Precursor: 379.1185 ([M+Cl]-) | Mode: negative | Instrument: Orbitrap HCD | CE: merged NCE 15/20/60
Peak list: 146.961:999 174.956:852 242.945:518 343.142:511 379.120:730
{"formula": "C17H20N4O4", "groups": "amide, methoxy, benzene ring", "smiles": "COc1cc(C(=O)NC2CN(c3cnccn3)C2)cc(OC)c1OC"}
